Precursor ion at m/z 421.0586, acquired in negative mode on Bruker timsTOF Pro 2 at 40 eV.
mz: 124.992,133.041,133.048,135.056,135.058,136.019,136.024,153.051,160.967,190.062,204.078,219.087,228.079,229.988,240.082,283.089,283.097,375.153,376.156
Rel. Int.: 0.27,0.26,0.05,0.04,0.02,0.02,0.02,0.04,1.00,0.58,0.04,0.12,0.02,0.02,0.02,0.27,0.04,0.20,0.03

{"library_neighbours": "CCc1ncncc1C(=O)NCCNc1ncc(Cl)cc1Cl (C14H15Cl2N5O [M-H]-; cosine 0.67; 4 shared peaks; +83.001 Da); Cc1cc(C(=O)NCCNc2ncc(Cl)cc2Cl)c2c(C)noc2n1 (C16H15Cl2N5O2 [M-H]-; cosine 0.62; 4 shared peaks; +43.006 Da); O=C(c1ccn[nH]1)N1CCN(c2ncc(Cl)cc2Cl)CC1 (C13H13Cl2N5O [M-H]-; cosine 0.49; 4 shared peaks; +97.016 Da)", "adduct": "[M-H]-", "neutral_mass": "422.0661", "formula": "C17H16Cl2N6O3", "smiles": "Cn1c(=O)c2ccc(C(=O)NCCNc3ncc(Cl)cc3Cl)nc2n(C)c1=O"}
